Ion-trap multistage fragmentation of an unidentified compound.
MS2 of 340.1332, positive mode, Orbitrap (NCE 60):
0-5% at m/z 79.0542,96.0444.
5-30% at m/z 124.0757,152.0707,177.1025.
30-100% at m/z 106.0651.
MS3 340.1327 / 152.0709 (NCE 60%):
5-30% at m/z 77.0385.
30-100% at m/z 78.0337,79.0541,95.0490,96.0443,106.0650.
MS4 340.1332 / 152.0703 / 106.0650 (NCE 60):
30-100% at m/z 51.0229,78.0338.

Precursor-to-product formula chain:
C15H22N3O4S+, minus C7H12N2O2S gives C8H10NO2+, minus CH2O2 gives C7H8N+
Adduct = [M+H]+
Formula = C15H21N3O4S
Smiles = O=S1(=O)CCN(C(=O)C(C)NC(=O)c2ncccc2CC)CC1
